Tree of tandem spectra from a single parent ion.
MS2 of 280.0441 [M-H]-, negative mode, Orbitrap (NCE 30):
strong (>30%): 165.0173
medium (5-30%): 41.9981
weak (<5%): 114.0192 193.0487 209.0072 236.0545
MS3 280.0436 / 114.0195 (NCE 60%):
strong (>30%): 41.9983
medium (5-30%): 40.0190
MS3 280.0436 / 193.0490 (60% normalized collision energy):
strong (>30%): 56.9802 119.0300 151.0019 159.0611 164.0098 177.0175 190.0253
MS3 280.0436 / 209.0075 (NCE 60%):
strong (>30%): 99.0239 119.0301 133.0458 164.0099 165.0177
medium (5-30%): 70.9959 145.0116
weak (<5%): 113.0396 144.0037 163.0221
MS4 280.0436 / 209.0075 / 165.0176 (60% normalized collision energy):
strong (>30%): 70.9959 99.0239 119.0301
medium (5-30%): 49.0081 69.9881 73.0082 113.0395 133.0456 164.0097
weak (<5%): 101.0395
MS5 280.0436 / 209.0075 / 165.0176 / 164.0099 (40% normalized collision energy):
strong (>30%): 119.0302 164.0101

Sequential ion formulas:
C13H11FNO3S-, minus C9H7FS gives C4H4NO3-
- Molecular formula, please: C13H12FNO3S
- Compound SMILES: c1cc(F)cc2c(C)c(C(=O)NC(C)C(=O)O)sc12
